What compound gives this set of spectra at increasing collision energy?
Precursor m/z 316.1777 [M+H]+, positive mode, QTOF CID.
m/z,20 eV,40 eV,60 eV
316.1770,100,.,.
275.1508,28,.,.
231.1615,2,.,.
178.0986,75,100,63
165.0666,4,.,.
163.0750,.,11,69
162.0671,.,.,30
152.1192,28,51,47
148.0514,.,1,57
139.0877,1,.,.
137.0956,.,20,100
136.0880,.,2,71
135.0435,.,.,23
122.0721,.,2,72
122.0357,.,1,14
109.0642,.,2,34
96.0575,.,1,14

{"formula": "C16H21N5O2", "smiles": "Cc1noc(C2CC2)c1NC(=O)Nc1ccc(C(C)(C)C)nn1", "name": "1-(6-tert-butylpyridazin-3-yl)-3-(5-cyclopropyl-3-methyl-1,2-oxazol-4-yl)urea"}
